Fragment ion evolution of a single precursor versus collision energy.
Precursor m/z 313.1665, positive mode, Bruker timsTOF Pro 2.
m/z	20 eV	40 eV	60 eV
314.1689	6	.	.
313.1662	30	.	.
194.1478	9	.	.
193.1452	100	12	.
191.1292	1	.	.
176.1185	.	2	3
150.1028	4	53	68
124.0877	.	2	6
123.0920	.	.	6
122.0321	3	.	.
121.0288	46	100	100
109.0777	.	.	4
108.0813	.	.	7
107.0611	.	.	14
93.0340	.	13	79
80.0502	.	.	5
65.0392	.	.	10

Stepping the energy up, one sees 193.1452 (C10H17N4+) lose its lead to 121.0288 (C7H5O2+).
1. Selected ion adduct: [M+H]+
2. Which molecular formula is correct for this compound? C17H20N4O2
3. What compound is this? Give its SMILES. c1(C)nc(N2CCN(C(=O)c3ccc(O)cc3)CC2)ncc1C
